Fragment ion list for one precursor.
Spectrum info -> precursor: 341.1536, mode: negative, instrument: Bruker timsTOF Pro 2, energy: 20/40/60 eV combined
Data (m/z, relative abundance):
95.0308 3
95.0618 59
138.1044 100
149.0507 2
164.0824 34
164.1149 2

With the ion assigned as [M-H]-, the free molecule has mass 341.1536 + 1.0073 = 342.1609.
Accurate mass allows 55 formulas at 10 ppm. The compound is C17H19FN6O (+1.3 ppm, 11 rings plus double bonds).
Fragment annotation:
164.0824 C8H10N3O-, loss of C9H8FN3
95.0618 C5H7N2-, loss of C12H11FN4O
Substructures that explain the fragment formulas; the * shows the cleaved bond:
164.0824 *C(=O)NC(C)Cc1cc(C)[nH]n1
95.0618 *Cc1cc(C)[nH]n1
Matched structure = 1-[1-(2-fluorophenyl)-1H-pyrazol-4-yl]-3-[1-(5-methyl-1H-pyrazol-3-yl)propan-2-yl]urea, C17H19FN6O, Cc1cc(CC(C)NC(=O)Nc2cnn(-c3ccccc3F)c2)n[nH]1
